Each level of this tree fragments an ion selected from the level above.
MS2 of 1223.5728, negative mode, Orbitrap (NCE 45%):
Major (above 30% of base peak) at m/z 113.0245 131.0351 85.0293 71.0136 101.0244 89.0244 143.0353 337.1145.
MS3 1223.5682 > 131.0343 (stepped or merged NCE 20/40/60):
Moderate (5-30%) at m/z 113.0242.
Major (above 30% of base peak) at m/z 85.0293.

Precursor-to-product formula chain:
C57H91O28- -(C52H84O24)-> C5H7O4-
How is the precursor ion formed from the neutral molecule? [M-H]-
Neutral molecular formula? C57H92O28
Chemical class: Lipids and lipid-like molecules > Prenol lipids > Terpene glycosides
Where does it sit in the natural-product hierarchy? Terpenoids > Triterpenoids
What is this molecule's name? Platycodin D
Which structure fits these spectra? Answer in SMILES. CC1OC(OC2C(OC(=O)C34CCC(C)(C)CC3C3=CCC5C6(C)CC(O)C(OC7OC(CO)C(O)C(O)C7O)C(CO)(CO)C6CCC5(C)C3(C)CC4O)OCC(O)C2O)C(O)C(O)C1OC1OCC(O)C(OC2OCC(O)(CO)C2O)C1O
Genus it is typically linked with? Platycodon
